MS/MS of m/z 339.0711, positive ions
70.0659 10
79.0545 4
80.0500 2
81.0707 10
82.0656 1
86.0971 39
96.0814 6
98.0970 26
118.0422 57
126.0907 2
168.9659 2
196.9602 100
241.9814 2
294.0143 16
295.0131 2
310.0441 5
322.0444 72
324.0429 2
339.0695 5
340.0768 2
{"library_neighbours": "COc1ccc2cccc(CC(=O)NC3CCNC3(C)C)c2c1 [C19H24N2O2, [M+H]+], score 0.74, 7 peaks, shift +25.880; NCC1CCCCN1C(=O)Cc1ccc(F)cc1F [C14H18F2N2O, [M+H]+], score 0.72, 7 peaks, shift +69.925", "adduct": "[M+H]+", "formula": "C15H19BrN2O2", "precursor_ion": "C15H20BrN2O2+", "fragments": "322.0444 C15H17BrNO2+; 196.9602 C8H6BrO+; 118.0422 C8H6O+; 98.0970 C6H12N+; 86.0971 C5H12N+", "name": "5-bromo-N-(2,2-dimethylpyrrolidin-3-yl)-2,3-dihydro-1-benzofuran-3-carboxamide", "smiles": "CC1(C)NCCC1NC(=O)C1COc2ccc(Br)cc21", "instrument": "Bruker timsTOF Pro 2", "collision_energy": "40 eV", "ccs": "171.1"}
